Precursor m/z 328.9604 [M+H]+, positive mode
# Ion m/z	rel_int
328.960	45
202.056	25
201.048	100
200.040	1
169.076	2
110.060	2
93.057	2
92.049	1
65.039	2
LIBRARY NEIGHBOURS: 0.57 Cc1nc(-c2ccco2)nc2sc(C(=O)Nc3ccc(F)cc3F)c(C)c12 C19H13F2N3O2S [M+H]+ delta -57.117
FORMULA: C11H9IN2S
FRAGMENTS: 202.056 C11H10N2S+, 201.048 C11H9N2S+
SMILES: c1cc(Sc2ncccc2I)ncc1C
INSTRUMENT: Orbitrap ID-X
COLLISION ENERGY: merged NCE 20/30/60
